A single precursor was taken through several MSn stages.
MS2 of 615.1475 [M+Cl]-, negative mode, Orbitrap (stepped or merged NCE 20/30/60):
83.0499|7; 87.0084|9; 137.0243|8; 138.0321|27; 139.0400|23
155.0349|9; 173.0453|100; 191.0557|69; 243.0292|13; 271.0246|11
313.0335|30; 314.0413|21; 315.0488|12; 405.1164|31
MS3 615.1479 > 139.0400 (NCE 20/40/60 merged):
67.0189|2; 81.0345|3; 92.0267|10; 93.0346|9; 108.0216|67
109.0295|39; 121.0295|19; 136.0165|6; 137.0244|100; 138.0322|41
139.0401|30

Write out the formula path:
C27H32ClO14- -(C20H25ClO11)-> C7H7O3-
Neutral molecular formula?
C27H32O14
2D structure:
O=C(OCC1OC(Oc2ccc(O)cc2COC(=O)C2(O)C(O)CCC(O)C2O)C(O)C(O)C1O)c1ccccc1
